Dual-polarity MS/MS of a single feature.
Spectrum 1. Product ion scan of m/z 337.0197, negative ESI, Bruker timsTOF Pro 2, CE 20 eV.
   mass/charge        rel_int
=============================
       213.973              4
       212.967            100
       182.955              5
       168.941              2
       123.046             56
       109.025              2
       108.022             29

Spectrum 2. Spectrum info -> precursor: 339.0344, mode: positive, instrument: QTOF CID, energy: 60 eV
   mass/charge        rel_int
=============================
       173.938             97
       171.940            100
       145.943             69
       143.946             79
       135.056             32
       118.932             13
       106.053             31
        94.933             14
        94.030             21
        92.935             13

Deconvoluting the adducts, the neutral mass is 338.0270 from 337.0197 as [M-H]-; 338.0271 from 339.0344 as [M+H]+.
formula: C14H15BrN2O3
fragments: from the [M-H]- precursor, 212.967 C7H6BrN2O-; 182.955 C6H4BrN2-; 123.046 C7H7O2-; 108.022 C6H4O2-
smiles: COc1ccccc1OCCNC(=O)c1cc(Br)c[nH]1
